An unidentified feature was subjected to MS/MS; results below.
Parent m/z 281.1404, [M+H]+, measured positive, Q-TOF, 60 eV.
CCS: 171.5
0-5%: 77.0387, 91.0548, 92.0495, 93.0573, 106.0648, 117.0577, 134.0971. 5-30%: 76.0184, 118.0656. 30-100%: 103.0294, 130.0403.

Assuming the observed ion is [M+H]+, M is 281.1404 - 1.0073 = 280.1331 Da.
Formula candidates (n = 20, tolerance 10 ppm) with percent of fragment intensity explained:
C13H17FN4O2 -1.5 ppm, 98%
C16H16N4O +2.5 ppm, 98%
C14H21N2O2P -3.4 ppm, 78%
C9H13FN10 +8.0 ppm, 98%
C13H20N4OS -9.5 ppm, 98%
While C16H16N4O and C9H13FN10 explain an equal share of the peaks, the assignment goes to C16H16N4O (+2.5 ppm, RDBE 11).
Going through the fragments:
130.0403 C7H4N3+, loss of C9H13NO
118.0656 C8H8N+, loss of C8H9N3O
106.0648 C7H8N+, loss of C9H9N3O
103.0294 C6H3N2+, loss of C10H14N2O
91.0548 C7H7+, loss of C9H10N4O
77.0387 C6H5+, loss of C10H12N4O; phenyl
76.0184 C5H2N+, loss of C11H15N3O
Proposed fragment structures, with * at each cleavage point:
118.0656 *C(*)CNc1ccccc1
106.0648 *CNc1ccccc1
103.0294 *c1ccc(C#N)cn1
77.0387 *c1ccccc1
ID: CC(CNc1ccccc1)NC(=O)c1ccc(C#N)cn1  FORMULA: C16H16N4O
